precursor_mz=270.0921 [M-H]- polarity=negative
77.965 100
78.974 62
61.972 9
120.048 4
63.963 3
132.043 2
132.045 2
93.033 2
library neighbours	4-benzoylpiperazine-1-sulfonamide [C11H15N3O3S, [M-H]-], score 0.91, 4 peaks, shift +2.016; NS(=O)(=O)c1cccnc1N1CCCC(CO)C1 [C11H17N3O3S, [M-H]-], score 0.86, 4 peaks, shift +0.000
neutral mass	271.0991
candidate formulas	C11H17N3O3S (+1.2 ppm), C11H15ClFN5 (-2.3 ppm), C10H19ClFNO4 (+2.6 ppm), C12H10FN7 (+4.4 ppm); 28 CHNOPSFCl formulas within 10 ppm
formula	C11H17N3O3S
fragments	78.974 HNO2S-; 77.965 NO2S-; 61.972 NOS-
groups	methoxy, aniline nitrogen, sulfonamide, benzene ring, piperazine
smiles	COc1cccc(N2CCN(S(N)(=O)=O)CC2)c1
instrument	Bruker timsTOF Pro 2
collision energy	40 eV
ccs	167.0
